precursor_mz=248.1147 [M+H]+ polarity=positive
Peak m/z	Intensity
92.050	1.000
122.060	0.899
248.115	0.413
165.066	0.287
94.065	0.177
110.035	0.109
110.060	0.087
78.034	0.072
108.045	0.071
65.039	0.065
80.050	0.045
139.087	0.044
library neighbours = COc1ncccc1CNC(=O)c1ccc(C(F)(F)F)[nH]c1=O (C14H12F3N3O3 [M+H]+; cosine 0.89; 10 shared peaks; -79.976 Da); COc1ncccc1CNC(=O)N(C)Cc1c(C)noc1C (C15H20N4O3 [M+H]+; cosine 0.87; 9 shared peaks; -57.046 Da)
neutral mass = 247.1069
formula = C11H13N5O2
fragments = 165.066 C8H9N2O2+, 122.060 C7H8NO+, 110.060 C6H8NO+, 110.035 C4H4N3O+, 108.045 C6H6NO+, 94.065 C6H8N+, 92.050 C6H6N+, 78.034 C5H4N+
smiles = COc1ncccc1CNC(=O)Nc1cn[nH]c1
instrument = Bruker timsTOF Pro 2
collision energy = 20/40/60 eV combined
ccs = 157.7
